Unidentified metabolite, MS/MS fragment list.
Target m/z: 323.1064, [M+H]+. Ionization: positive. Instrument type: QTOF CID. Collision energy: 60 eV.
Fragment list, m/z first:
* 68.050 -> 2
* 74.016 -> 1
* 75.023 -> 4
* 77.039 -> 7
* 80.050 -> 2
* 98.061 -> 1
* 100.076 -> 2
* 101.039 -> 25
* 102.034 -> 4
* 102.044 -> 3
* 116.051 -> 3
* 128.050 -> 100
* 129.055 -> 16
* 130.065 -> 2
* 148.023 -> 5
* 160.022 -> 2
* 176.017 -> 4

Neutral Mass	322.0987
Precursor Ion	C15H19N2O4S+
Fragments	148.023 C8H6NS+, 128.050 C9H6N+, 77.039 C6H5+
Diagnostic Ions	77.039 = phenyl
Formula	C15H18N2O4S
Groups	alcohol; methoxy; sulfonamide; benzene ring; pyridine; pyrrolidine
Smiles	COC1CC(CO)N(S(=O)(=O)c2cccc3cccnc23)C1
